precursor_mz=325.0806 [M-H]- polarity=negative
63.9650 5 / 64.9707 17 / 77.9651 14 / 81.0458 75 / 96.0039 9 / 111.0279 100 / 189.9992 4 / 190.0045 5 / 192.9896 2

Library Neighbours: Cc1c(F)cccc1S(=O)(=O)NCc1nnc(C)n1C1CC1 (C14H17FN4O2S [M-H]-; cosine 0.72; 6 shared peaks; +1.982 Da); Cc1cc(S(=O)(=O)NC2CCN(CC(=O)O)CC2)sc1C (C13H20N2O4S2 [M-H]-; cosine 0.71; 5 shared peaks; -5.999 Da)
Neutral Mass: 326.0871
Formula: C13H18N4O2S2
Groups: sulfonamide; thiophene
Smiles: Cc1cc(S(=O)(=O)NCc2nnc(C)n2C2CC2)sc1C
Instrument: Bruker timsTOF Pro 2
Collision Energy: 60 eV
Ccs: 178.0
